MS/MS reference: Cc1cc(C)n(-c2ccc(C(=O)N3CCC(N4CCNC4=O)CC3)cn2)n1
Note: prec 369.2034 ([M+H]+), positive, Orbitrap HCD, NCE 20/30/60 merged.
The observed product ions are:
MAJOR (> 30 %): 95.060; 200.082 | MODERATE (5–30 %): 96.080; 113.071; 223.105; 369.202 | MINOR (≤ 5 %): 174.055; 179.118
